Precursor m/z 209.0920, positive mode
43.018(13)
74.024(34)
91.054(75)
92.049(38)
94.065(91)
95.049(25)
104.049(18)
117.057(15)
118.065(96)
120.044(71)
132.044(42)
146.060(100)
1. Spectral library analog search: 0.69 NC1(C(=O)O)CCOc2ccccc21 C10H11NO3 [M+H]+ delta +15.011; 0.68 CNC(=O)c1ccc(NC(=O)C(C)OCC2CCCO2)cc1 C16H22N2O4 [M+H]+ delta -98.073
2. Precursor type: [M+H]+
3. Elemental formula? C10H12N2O3
4. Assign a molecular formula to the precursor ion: C10H13N2O3+
5. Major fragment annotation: 146.060 C9H8NO+, 120.044 C7H6NO+, 118.065 C8H8N+, 94.065 C6H8N+, 91.054 C7H7+
6. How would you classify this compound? Organooxygen compounds / Carbonyl compounds
7. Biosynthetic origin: Amino acids and Peptides / Small peptides / Aminoacids
8. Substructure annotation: carboxylic acid, ketone, primary amine, aniline nitrogen, benzene ring
9. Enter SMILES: Nc1ccccc1C(=O)CC(N)C(=O)O
10. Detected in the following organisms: Homo sapiens
11. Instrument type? Orbitrap ID-X
12. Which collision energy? NCE 60
